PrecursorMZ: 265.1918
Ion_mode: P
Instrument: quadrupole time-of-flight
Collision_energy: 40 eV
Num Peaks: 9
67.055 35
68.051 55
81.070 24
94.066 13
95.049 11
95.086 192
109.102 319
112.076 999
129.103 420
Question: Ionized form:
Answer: [M+H]+
Question: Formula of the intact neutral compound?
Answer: C15H24N2O2
Question: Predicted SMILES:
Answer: C1(CC(=O)N2CCC(CC(N)=O)C2)CC2CCC1C2
